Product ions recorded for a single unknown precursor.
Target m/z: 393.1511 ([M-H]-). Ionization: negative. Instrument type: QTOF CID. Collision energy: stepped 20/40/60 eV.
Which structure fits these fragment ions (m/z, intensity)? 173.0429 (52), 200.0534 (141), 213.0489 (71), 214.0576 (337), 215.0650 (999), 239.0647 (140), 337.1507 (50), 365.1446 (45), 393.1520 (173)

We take [M-H]-, so the intact neutral weighs 393.1511 + 1.0073 = 394.1584 Da.
Of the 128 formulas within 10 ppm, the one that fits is C20H22N6OS (+2.0 ppm, RDBE 13).
My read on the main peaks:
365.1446 C20H21N4OS-, loss of nitrogen (N2)
215.0650 C12H11N2S-, loss of C8H10N4O
214.0576 C12H10N2S-, loss of C8H11N4O
213.0489 C12H9N2S-, loss of C8H12N4O
200.0534 C12H10NS-, loss of C8H11N5O
Fragment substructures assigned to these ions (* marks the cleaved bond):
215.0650 *Nc1nc(-c2ccc3c(c2)CCC3)cs1
214.0576 *Nc1nc(-c2ccc3c(c2)CCC3)cs1
213.0489 *Nc1nc(-c2ccc3c(c2)CCC3)cs1
200.0534 *c1nc(-c2ccc3c(c2)CCC3)cs1
Structure: O=C(Nc1nc(-c2ccc3c(c2)CCC3)cs1)c1cn(C2CCNCC2)nn1 (C20H22N6OS).
